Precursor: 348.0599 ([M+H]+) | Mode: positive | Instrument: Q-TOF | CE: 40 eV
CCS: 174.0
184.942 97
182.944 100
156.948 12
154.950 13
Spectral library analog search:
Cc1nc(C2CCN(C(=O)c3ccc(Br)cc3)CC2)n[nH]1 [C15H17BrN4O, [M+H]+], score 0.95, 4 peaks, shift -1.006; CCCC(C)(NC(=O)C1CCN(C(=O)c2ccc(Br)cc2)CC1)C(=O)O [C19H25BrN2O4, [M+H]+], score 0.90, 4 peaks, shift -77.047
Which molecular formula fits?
C17H18BrNO2
Rings/DBs:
9
Which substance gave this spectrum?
2-bromo-N-(5-tert-butyl-2-hydroxyphenyl)benzamide
Assigned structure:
CC(C)(C)c1ccc(O)c(NC(=O)c2ccccc2Br)c1
